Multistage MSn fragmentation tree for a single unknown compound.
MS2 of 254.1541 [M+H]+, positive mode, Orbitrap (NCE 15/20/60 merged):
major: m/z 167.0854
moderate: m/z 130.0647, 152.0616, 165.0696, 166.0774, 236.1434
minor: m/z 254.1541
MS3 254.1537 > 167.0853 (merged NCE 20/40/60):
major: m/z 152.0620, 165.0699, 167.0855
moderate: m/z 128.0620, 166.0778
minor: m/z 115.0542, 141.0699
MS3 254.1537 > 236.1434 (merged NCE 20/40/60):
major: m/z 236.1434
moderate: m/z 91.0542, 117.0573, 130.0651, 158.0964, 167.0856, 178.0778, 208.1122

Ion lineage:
C17H20NO+ -(C4H9NO)-> C13H11+
C17H20NO+ -(H2O)-> C17H18N+
Identify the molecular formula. C17H19NO. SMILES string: CC1C(O)CN1C(c1ccccc1)c1ccccc1. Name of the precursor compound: (2s,3r)-1-(diphenylmethyl)-2-methylazetidin-3-ol.
